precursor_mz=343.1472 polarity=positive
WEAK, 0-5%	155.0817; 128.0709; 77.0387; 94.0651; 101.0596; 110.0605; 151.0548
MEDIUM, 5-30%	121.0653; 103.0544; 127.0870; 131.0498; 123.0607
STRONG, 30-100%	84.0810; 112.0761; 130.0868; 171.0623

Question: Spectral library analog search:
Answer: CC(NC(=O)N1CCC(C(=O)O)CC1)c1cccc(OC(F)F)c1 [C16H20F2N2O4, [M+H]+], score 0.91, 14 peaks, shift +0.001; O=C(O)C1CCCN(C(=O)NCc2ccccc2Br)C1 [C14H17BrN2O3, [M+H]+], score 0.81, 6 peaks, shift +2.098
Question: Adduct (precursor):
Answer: [M+H]+
Question: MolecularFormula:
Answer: C16H20F2N2O4
Question: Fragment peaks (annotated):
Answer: 171.0623 C9H9F2O+, 130.0868 C6H12NO2+, 121.0653 C8H9O+, 112.0761 C6H10NO+, 84.0810 C5H10N+
Question: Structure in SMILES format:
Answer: CC(NC(=O)N1CCCC(C(=O)O)C1)c1cccc(OC(F)F)c1
Question: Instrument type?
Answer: Bruker timsTOF Pro 2
Question: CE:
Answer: 40 eV
Question: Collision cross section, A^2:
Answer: 172.0
